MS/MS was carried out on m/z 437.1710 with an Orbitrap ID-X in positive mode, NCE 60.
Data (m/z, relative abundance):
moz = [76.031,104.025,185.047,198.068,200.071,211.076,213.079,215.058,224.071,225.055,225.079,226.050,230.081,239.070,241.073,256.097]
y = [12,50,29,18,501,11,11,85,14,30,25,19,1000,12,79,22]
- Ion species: [M+H]+
- Exact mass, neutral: 436.1634
- Write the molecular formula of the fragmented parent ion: C24H25N2O6+
- Interpreted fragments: 241.073 C14H11NO3+, 225.055 C14H9O3+, 104.025 C7H4O+
- Fragment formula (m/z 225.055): C14H9O3+
- Which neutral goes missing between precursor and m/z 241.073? C10H14NO3
- Which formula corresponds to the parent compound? C24H24N2O6
- RDBE: 14
- Notes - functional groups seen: amide; methoxy; benzene ring
- Enter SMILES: COc1ccc(NC(=O)c2cccc(C(=O)Nc3ccc(OC)cc3OC)c2)c(OC)c1
